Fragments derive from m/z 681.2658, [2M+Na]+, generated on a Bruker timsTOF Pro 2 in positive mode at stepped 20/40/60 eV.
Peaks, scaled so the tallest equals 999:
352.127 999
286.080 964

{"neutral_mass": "329.1376", "formula": "C17H19N3O4", "fragments": "352.127 C17H19N3NaO4+, 286.080 C12H13N3NaO4+", "groups": "amide; imide", "smiles": "Cc1cc(CN(C)C(=O)CN2C(=O)C3C4C=CC(C4)C3C2=O)no1"}
